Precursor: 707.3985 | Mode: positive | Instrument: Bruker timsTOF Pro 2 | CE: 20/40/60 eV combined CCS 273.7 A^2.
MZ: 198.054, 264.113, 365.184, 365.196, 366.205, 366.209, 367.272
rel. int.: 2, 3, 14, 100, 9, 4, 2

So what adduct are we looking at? [2M+Na]+. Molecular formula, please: C19H26N4O2. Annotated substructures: urea, benzene ring, morpholine, imidazole. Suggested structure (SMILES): CC1CN(C(=O)NCc2nccn2CCCc2ccccc2)CCO1.
